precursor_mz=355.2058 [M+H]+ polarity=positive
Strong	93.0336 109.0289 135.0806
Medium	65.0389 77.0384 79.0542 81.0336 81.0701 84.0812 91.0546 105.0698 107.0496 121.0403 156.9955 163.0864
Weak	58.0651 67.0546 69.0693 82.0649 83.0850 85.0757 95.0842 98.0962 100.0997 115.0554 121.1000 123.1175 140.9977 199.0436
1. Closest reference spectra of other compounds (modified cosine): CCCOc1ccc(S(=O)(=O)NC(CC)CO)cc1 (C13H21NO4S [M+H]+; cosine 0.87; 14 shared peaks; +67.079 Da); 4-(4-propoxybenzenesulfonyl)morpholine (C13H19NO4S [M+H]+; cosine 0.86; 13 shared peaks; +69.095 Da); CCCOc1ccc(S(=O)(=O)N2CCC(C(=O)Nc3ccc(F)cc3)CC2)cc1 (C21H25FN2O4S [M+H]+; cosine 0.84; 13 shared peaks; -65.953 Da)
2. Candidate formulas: C18H30N2O3S (+2.3 ppm), C14H30N2O8 (-4.8 ppm), C11H24F6N6 (+5.2 ppm), C20H28F2O3 (-6.0 ppm), C14H26N8OS (+9.9 ppm); 44 CHNOPSFCl formulas within 10 ppm
3. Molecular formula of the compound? C18H30N2O3S
4. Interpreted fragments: 156.9955 C6H5O3S+; 135.0806 C9H11O+; 93.0336 C6H5O+; 91.0546 C7H7+; 81.0701 C6H9+; 79.0542 C6H7+; 77.0384 C6H5+; 65.0389 C5H5+
5. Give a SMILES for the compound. CCCOc1ccc(S(=O)(=O)NC2CC(C)(C)NC(C)(C)C2)cc1
6. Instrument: Bruker timsTOF Pro 2
7. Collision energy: 60 eV
8. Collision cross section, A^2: 190.3
